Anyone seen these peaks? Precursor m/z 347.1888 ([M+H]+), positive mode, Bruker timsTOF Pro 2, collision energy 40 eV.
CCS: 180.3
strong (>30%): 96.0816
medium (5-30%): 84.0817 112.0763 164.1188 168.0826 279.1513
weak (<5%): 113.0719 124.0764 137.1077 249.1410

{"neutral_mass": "346.1805", "fragments": "279.1513 C15H20FN2O2+; 168.0826 C9H11FNO+; 96.0816 C6H10N+", "formula": "C18H23FN4O2", "rdbe": "9", "name": "N-[2-(3-fluorophenoxy)ethyl]-2-{2-[(1H-pyrazol-1-yl)methyl]pyrrolidin-1-yl}acetamide", "smiles": "O=C(CN1CCCC1Cn1cccn1)NCCOc1cccc(F)c1"}
